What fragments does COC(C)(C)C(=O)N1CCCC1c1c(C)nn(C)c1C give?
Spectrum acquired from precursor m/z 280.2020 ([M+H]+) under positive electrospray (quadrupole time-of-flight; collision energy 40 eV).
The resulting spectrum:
73.0649 ... 1000; 70.0653 ... 424; 163.1238 ... 388; 123.0925 ... 205; 111.0920 ... 168; 137.1078 ... 114; 149.1077 ... 107; 135.0922 ... 101; 151.1226 ... 93; 150.1150 ... 87; 147.0923 ... 82; 148.0995 ... 66
CCS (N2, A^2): 166.5
